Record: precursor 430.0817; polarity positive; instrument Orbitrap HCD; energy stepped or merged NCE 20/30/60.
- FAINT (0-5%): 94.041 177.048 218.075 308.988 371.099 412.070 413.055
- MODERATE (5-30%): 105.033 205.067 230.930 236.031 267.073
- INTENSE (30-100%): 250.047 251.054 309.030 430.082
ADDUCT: [M+H]+
NEUTRAL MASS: 429.0752
DIAGNOSTIC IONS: 105.033 = benzoyl
FORMULA: C19H19N5OS3
SMILES: CSc1nc(NNC(=S)NC(=O)c2ccccc2)c2c3c(sc2n1)CCCC3
